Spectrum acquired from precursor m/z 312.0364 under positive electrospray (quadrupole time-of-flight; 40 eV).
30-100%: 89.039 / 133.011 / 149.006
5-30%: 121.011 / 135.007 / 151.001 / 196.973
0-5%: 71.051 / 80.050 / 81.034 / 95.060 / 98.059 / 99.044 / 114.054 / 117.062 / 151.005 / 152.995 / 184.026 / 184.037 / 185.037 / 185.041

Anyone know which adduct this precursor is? [M+H]+. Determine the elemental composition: C13H13NO4S2. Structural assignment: O=C(O)C1CC(NS(=O)(=O)c2csc3ccccc23)C1.
